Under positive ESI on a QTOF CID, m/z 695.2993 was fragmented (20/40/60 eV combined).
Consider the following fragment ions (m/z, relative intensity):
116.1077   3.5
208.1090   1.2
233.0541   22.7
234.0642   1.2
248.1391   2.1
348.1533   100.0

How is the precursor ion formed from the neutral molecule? [2M+H]+. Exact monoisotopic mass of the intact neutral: 347.1457. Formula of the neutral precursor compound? C15H20F3N3O3. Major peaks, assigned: 348.1533 C15H21F3N3O3+, 116.1077 C6H14NO+. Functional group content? urea, pyridine, morpholine, trifluoromethyl. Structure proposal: CC1CN(C(=O)NCc2ccncc2OCC(F)(F)F)CC(C)O1. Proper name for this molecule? (2R,6S)-2,6-dimethyl-N-{[3-(2,2,2-trifluoroethoxy)pyridin-4-yl]methyl}morpholine-4-carboxamide.
